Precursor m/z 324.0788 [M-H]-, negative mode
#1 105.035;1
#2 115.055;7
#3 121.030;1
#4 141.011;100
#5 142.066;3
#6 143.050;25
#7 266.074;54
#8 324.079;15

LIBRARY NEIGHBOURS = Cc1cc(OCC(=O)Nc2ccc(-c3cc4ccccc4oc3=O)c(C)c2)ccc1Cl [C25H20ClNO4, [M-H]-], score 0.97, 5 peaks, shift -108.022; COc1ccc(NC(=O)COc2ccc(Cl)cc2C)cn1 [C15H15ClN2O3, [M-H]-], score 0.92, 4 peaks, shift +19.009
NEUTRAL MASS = 325.0870
FORMULA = C19H16ClNO2
FRAGMENTS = 266.074 C17H13ClN-, 142.066 C10H8N-, 141.011 C7H6ClO-
GROUPS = amide; benzene ring; aryl chloride
SMILES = Cc1cc(Cl)ccc1OCC(=O)Nc1ccc2ccccc2c1
INSTRUMENT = Orbitrap ID-X, MSn scans merged into one pseudo-MS2
COLLISION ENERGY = merged NCE 20/30/40/60
